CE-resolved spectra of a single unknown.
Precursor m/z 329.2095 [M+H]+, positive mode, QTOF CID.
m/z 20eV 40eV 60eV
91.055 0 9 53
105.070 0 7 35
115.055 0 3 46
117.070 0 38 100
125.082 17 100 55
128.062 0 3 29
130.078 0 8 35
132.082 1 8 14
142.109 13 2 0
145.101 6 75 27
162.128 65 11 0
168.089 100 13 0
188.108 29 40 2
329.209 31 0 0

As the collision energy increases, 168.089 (C6H10N5O+) gives way to 117.070 (C9H9+) as the dominant ion.
Peak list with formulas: 188.108 C12H14NO+, 168.089 C6H10N5O+, 162.128 C11H16N+, 145.101 C11H13+, 142.109 C5H12N5+, 132.082 C9H10N+, 130.078 C10H10+, 128.062 C10H8+
Provide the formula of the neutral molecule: C17H24N6O
Structural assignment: CCC1c2ccccc2CCN1C(=O)NCc1nnc(N(C)C)[nH]1
Any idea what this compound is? N-{[5-(dimethylamino)-4H-1,2,4-triazol-3-yl]methyl}-1-ethyl-1,2,3,4-tetrahydroisoquinoline-2-carboxamide
